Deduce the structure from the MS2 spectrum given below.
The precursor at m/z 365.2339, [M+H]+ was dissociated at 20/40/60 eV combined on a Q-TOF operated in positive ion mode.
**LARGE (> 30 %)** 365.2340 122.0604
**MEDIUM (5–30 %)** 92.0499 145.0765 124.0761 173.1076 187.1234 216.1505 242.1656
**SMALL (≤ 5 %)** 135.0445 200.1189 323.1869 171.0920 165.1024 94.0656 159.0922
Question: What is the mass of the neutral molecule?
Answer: 364.2263
Question: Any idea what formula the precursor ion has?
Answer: C22H29N4O+
Question: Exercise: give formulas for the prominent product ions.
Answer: 173.1076 C11H13N2+, 145.0765 C9H9N2+, 124.0761 C7H10NO+, 122.0604 C7H8NO+, 92.0499 C6H6N+
Question: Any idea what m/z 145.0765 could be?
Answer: C9H9N2+
Question: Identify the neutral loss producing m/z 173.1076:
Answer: C11H16N2O
Question: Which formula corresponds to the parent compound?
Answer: C22H28N4O
Question: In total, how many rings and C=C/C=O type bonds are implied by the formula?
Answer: 11
Question: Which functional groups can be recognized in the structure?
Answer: methoxy; tertiary amine; benzene ring; pyridine; piperidine; imidazole
Question: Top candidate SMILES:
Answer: COc1ccncc1CN1CCCC(c2nc3ccccc3n2C(C)C)C1
